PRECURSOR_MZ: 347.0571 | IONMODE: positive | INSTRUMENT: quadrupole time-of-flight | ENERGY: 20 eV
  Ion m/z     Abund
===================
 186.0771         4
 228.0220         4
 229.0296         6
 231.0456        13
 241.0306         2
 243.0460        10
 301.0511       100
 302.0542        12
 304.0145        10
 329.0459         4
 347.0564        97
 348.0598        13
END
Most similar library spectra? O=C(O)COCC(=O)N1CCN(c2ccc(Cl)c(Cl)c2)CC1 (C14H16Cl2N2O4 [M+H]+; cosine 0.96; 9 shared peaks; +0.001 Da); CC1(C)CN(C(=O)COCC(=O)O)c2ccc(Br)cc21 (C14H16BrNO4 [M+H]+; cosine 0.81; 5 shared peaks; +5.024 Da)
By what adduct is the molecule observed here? [M+H]+
Formula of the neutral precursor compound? C14H16Cl2N2O4
Anyone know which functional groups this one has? carboxylic acid; amide; aniline nitrogen; benzene ring; piperazine; aryl chloride
Which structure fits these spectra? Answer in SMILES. O=C(O)COCC(=O)N1CCN(c2ccc(Cl)cc2Cl)CC1
